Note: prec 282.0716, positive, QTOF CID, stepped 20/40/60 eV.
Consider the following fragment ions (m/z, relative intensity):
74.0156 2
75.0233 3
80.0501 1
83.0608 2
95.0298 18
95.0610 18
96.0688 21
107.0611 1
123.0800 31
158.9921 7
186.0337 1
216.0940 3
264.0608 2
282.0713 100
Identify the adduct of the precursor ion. [M+H]+. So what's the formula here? C12H12FN3O2S. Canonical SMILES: Cc1cc(C)nc(NS(=O)(=O)c2cccc(F)c2)n1.
